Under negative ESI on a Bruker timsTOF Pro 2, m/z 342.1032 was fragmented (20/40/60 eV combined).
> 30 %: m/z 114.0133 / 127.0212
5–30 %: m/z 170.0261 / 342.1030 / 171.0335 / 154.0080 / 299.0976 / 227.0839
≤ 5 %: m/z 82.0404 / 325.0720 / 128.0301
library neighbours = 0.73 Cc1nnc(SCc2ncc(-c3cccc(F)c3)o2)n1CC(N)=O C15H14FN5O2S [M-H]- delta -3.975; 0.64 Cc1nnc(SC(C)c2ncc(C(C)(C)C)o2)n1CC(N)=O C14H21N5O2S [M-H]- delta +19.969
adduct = [M-H]-
formula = C16H17N5O2S
smiles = Cc1nnc(SC(C)c2ncc(-c3ccccc3)o2)n1CC(N)=O
